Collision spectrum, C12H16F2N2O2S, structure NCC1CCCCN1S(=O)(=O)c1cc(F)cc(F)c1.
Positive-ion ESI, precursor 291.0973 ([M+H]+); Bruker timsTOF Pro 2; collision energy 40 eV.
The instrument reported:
(68.0501 2%) <C4H6N+>, (79.0547 3%) <C6H7+>, (81.0707 4%) <C6H9+>, (82.0652 5%) <C5H8N+>, (84.0821 6%) <C5H10N+>, (96.0815 7%) <C6H10N+>, (97.0883 5%) <C6H11N+>, (98.0969 6%) <C6H12N+>, (113.0202 100%) <C6H3F2+>, (131.0306 5%), (132.9920 5%) <C5H3F2S+>, (141.0260 14%), (176.9823 90%) <C6H3F2O2S+>, (206.0093 3%) <C7H6F2NO2S+>, (220.0248 22%) <C8H8F2NO2S+>, (274.0709 4%) <C12H14F2NO2S+>.
